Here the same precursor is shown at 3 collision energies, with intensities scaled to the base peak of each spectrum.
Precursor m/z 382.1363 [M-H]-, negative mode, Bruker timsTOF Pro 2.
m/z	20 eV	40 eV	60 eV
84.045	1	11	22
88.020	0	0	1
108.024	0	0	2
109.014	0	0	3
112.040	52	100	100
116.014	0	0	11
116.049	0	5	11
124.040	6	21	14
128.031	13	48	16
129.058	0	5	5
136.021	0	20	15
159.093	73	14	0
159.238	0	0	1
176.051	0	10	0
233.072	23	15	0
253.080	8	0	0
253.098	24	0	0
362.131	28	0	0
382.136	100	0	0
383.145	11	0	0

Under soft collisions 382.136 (C21H18F2N3O2-) leads; under hard collisions 112.040 (C5H6NO2-) leads.
{"fragments": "362.131 C21H17FN3O2-; 253.098 C15H13N2O2-; 159.093 C10H11N2-; 128.031 C6H4F2N-; 124.040 C6H6NO2-; 116.049 C8H6N-; 116.014 C7H2NO-; 112.040 C5H6NO2-", "formula": "C21H19F2N3O2", "smiles": "CN(Cc1cc2ccccc2[nH]1)C(=O)C1CC(=O)N(c2c(F)cccc2F)C1"}
